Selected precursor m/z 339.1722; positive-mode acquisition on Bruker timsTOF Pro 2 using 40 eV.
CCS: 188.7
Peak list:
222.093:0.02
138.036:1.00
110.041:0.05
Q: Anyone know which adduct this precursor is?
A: [M+H]+
Q: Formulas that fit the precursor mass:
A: C17H23FN2O4 (+2.2 ppm), C15H28FO5P (-2.7 ppm), C10H20F2N8O3 (+6.7 ppm); 45 CHNOPSFCl formulas within 10 ppm
Q: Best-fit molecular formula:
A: C17H23FN2O4
Q: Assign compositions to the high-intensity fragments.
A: 138.036 C7H5FNO+, 110.041 C6H5FN+
Q: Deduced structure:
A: OC(=O)C(NC(=O)c1ccc(NC(=O)CC(C)C)c(F)c1)C(C)C
Q: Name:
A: (2R)-2-{[3-fluoro-4-(3-methylbutanamido)phenyl]formamido}-3-methylbutanoic acid
